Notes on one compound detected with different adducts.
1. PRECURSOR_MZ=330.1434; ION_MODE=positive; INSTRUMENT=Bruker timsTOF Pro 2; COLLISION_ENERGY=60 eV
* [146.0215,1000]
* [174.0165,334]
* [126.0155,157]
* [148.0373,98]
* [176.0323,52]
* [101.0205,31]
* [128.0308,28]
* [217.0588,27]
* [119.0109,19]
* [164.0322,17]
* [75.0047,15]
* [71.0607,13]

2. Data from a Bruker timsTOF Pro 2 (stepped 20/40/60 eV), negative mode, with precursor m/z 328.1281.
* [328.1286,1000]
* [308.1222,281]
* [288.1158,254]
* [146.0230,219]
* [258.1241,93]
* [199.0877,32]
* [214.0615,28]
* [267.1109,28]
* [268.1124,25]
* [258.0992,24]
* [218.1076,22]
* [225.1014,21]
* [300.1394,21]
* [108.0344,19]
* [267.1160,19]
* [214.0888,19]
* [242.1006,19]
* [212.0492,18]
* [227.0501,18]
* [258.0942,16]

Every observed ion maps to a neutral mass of 329.1361 from 330.1434 as [M+H]+; 329.1354 from 328.1281 as [M-H]-.
Formula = C15H18F3N3O2
Fragments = from the [M-H]- precursor, 308.1222 C15H16F2N3O2-; 288.1158 C15H15FN3O2-; 258.1241 C14H16N3O2-; 199.0877 C12H11N2O-; 146.0230 C6H3F3N-
Smiles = CC(C)CC1C(=O)NCCN1C(=O)c1cncc(C(F)(F)F)c1
